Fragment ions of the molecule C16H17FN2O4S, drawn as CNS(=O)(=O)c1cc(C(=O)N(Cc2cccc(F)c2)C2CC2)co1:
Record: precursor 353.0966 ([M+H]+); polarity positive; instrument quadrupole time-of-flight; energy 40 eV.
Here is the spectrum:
strong (>30%): 109.0453 [C7H6F+] 188.0019 [C6H6NO4S+]
medium (5-30%): 83.0132 83.0298 96.0447 [C5H6NO+] 203.0510 [C12H8FO2+]
weak (<5%): 147.0608 [C10H8F+]
CCS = 183.0
